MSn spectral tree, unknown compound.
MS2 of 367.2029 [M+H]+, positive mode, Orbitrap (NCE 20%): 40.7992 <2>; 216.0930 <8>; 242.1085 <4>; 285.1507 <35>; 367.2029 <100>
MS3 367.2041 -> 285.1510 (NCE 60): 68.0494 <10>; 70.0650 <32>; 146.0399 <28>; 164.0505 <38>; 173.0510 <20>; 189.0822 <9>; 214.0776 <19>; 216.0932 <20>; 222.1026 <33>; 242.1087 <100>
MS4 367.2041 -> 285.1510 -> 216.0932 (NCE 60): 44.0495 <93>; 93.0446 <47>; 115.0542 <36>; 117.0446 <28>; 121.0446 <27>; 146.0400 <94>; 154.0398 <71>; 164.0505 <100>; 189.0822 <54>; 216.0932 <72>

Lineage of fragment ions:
C20H24FN6+ -(C4H6N2)-> C16H18FN4+ -(C4H7N)-> C12H11FN3+
formula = C20H23FN6
smiles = Cc1cnn(CCN2CCN(c3ncnc(-c4ccccc4)c3F)CC2)c1
